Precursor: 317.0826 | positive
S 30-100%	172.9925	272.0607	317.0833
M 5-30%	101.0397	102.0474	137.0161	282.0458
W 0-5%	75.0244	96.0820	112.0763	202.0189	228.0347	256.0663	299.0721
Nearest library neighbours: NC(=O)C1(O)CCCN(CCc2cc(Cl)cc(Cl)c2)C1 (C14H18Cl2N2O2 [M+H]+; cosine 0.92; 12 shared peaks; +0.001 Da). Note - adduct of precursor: [M+H]+. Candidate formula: C14H18Cl2N2O2. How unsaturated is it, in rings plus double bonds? 6. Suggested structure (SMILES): NC(=O)C1(O)CCCN(CCc2cccc(Cl)c2Cl)C1. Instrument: Bruker timsTOF Pro 2. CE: stepped 20/40/60 eV. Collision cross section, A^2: 166.4.
